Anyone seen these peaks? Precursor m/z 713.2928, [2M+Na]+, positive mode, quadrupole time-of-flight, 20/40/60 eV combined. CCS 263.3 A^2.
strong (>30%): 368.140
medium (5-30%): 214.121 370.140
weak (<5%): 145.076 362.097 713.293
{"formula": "C18H23N3O2S", "fragments": "368.140 C18H23N3NaO2S+, 214.121 C12H17NNaO+, 145.076 C9H9N2+", "smiles": "Cc1ncc(CNC(=O)N(CCCO)C2CCc3ccccc32)s1"}
